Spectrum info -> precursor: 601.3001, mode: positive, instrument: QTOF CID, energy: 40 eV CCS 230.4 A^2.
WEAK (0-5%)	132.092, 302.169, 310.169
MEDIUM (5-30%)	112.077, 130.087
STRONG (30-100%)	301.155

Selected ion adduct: [2M+H]+. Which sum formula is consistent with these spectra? C17H20N2O3. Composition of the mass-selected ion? C34H41N4O6+. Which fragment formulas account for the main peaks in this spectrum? 301.155 C17H21N2O3+; 130.087 C6H12NO2+; 112.077 C6H10NO+. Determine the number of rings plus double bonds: 9. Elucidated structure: Cc1cccc2c(CC(=O)N3CCCC(C(=O)O)C3)c[nH]c12.
